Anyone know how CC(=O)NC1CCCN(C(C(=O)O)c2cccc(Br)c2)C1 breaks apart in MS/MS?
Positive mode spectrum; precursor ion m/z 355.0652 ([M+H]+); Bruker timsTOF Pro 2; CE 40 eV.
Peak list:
82.0659 [3%] C5H8N+
83.0738 [6%] C5H9N+
84.0816 [98%] C5H10N+
126.0920 [82%] C7H12NO+
134.0371 [100%] C8H6O2+
143.1191 [10%] C7H15N2O+
156.9643 [2%] C6H6Br+
168.9657 [6%] C7H6Br+
184.9609 [3%] C7H6BrO+
195.9765 [7%] C8H7BrN+
212.9549 [11%] C8H6BrO2+
213.9874 [3%] C8H9BrNO+
241.9821 [6%] C9H9BrNO2+
250.0231 [40%] C12H13BrN+
268.0335 [9%] C12H15BrNO+
278.0175 [3%] C13H13BrNO+
296.0286 [48%] C13H15BrNO2+
309.0604 [20%] C14H18BrN2O+
CCS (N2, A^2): 172.4
